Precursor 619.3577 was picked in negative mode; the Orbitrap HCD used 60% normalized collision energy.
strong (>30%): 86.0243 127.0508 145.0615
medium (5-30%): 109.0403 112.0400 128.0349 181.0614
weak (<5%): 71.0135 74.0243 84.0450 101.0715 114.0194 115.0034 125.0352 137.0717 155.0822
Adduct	[M-H]-
Fragments	145.0615 C5H9N2O3-; 128.0349 C5H6NO3-; 127.0508 C5H7N2O2-; 109.0403 C5H5N2O-; 86.0243 C3H4NO2-
Formula	C33H52N2O9
Name	GSTO-IN-2
Smiles	CC(CCC(=O)O)C1CCC2C3CCC4CC(OC(=O)C(CC(=O)O)NC(=O)CCC(N)C(=O)O)CCC4(C)C3CCC12C
